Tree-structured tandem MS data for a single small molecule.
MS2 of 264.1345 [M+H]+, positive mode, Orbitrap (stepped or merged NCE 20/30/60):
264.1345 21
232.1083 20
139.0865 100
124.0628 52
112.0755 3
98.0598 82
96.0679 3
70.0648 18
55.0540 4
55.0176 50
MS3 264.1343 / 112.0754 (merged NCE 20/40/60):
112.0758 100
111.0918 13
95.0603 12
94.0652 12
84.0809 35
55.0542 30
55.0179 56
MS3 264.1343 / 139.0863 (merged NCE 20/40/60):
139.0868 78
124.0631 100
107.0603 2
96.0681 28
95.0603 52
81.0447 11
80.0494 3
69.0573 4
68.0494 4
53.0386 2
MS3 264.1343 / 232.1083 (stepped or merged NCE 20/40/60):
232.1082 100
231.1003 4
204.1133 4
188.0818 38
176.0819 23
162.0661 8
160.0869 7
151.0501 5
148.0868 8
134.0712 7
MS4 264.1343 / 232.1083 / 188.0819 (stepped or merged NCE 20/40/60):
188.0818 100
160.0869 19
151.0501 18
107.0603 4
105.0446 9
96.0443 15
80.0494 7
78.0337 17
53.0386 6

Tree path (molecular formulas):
C13H18N3O3+, minus C6H7NO2 gives C7H11N2O+
C13H18N3O3+, minus CH4O gives C12H14N3O2+, minus C2H4O gives C10H10N3O+
{"formula": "C13H17N3O3", "smiles": "COc1ncc(C)cc1NC(=O)C1CCCC(=O)N1", "name": "(2R)-N-(2-methoxy-5-methylpyridin-3-yl)-6-oxopiperidine-2-carboxamide"}
